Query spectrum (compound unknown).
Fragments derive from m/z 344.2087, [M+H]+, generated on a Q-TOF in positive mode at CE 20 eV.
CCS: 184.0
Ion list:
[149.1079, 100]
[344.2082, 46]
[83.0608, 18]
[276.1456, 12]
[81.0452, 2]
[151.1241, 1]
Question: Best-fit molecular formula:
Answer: C18H25N5O2
Question: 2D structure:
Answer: c1cnn(C2CCCC2)c1CN1CC2COCC2(c2nnc(C)o2)C1
